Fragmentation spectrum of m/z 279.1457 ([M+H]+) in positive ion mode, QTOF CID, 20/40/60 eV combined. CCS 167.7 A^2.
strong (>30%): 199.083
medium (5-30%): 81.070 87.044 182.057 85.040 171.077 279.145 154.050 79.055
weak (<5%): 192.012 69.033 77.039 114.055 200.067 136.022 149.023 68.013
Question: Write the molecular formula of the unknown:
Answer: C13H18N4O3
Question: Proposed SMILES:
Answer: CC1(NC(=O)c2cn(C3COCC3O)nn2)CC=CC1
